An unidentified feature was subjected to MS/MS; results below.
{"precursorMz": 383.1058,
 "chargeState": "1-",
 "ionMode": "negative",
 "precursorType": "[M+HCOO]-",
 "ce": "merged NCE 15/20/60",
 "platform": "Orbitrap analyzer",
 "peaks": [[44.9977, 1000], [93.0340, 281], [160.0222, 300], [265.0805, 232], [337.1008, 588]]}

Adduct [M+HCOO]- -> M = 383.1058 - 44.9982 = 338.1076 Da
We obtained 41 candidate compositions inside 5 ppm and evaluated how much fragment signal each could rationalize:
C14H19ClN6S -1.3 ppm, 100%
C11H14N8O5 -3.3 ppm, 100%
C19H18N2O2S -3.8 ppm, 100%
Fragment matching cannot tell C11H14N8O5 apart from C19H18N2O2S; the correct formula is C19H18N2O2S (-3.8 ppm, RDBE 12).
Top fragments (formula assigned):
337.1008 C19H17N2O2S-, loss of formic acid from the adduct (CH2O2)
160.0222 C9H6NS-, loss of C11H13NO4
93.0340 C6H5O-, loss of C14H14N2O3S
Assigned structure CC(Oc1ccccc1)C(=O)NCc1ccnc(-c2ccsc2)c1; molecular formula C19H18N2O2S.
